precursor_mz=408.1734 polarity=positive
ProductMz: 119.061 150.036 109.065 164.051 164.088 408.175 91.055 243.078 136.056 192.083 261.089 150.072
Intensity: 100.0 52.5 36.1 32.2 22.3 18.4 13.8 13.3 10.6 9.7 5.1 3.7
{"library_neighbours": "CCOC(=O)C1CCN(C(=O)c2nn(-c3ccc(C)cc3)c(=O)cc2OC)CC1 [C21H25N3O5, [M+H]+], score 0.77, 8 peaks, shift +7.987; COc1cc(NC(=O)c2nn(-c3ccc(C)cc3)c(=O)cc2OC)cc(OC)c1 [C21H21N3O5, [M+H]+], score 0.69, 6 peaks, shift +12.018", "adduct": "[M+H]+", "formula": "C23H22FN3O3", "fragments": "243.078 C13H11N2O3+, 192.083 C11H11FNO+, 164.088 C10H11FN+, 164.051 C9H7FNO+, 150.072 C9H9FN+, 150.036 C8H5FNO+, 136.056 C8H7FN+, 91.055 C7H7+", "groups": "amide; methoxy; benzene ring; aryl fluoride", "smiles": "COc1cc(=O)n(-c2ccccc2C)nc1C(=O)N1c2ccc(F)cc2CCC1C", "instrument": "Orbitrap ID-X", "collision_energy": "NCE 45"}
